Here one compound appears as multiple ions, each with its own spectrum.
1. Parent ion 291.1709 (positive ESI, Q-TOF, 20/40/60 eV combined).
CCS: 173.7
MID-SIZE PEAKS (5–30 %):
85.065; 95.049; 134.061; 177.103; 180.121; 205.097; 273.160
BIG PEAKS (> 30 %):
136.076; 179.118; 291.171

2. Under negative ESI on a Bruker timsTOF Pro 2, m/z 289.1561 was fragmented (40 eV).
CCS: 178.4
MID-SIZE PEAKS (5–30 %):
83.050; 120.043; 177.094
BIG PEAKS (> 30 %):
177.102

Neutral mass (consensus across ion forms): 290.1636 from 291.1709 as [M+H]+, 290.1634 from 289.1561 as [M-H]-
- Suggest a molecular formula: C16H22N2O3
- Label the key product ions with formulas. from the [M+H]+ precursor, 273.160 C16H21N2O2+, 179.118 C10H15N2O+, 136.076 C8H10NO+, 95.049 C6H7O+, 85.065 C5H9O+
- Enter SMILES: O=C(N1CCN(c2cccc(O)c2)CC1)C1(O)CCCC1
